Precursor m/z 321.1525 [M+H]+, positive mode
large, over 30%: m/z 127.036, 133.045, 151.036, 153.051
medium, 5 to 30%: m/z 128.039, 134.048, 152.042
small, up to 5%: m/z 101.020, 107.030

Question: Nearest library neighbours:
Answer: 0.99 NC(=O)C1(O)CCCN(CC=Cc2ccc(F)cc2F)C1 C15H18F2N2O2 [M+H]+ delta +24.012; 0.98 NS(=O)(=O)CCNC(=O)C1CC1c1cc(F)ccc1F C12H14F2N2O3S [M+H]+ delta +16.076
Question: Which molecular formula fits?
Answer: C16H18F2N4O
Question: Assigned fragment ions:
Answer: 153.051 C9H7F2+; 151.036 C9H5F2+; 133.045 C9H6F+
Question: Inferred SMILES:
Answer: OC1(Cn2ccnn2)CCN(CC=Cc2ccc(F)cc2F)C1
Question: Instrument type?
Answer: Bruker timsTOF Pro 2
Question: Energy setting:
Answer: 60 eV
Question: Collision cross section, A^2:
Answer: 177.0
